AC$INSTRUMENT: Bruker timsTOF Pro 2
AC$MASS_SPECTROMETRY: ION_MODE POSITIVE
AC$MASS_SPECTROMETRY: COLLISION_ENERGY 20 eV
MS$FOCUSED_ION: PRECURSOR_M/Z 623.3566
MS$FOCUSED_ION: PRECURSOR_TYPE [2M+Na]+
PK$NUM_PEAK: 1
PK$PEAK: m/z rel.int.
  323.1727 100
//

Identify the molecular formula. C18H24N2O2. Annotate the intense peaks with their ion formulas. 323.1727 C18H24N2NaO2+. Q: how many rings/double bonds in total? 8.
